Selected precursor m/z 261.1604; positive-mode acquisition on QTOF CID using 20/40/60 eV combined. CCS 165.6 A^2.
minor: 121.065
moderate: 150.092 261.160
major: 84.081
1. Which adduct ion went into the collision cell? [M+H]+
2. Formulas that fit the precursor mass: C8H20N8S (-0.2 ppm), C12H21FN2O3 (-1.9 ppm), C15H20N2O2 (+2.5 ppm), C13H25O3P (-3.9 ppm), C10H20F4N2O (+7.5 ppm); 8 CHNOPSFCl formulas within 10 ppm
3. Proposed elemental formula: C15H20N2O2
4. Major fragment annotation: 150.092 C9H12NO+; 84.081 C5H10N+
5. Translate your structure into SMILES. O=C(C1CCCCN1)N1CCc2c(O)cccc2C1
